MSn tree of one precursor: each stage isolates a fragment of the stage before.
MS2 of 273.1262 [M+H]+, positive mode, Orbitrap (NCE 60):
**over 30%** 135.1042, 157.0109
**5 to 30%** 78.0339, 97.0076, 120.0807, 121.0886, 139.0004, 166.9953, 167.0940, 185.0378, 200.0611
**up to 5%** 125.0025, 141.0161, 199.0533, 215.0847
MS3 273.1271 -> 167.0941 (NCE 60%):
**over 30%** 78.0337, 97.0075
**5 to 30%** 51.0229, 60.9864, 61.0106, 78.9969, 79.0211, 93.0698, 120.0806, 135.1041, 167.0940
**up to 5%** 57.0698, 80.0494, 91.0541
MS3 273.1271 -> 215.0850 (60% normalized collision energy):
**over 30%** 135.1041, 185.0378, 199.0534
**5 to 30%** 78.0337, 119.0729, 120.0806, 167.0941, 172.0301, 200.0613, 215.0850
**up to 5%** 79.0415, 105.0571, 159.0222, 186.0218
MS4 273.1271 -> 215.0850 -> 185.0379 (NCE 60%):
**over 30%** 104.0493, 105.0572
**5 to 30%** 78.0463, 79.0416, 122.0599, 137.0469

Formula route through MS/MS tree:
C12H21N2O3S+ -(C3H6O)-> C9H15N2O2S+ -(C2H6)-> C7H9N2O2S+
Which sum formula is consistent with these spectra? C12H20N2O3S
Structure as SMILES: c1(S(=O)(=O)NCC(C)O)ccc(C(C)(C)C)nc1
